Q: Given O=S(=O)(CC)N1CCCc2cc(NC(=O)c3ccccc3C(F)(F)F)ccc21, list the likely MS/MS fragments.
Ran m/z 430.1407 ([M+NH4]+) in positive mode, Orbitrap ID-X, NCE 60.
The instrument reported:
173.0210:100 279.0931:20 130.0652:15 319.1055:13 129.0573:8 299.0998:6 131.0731:5 271.1045:4
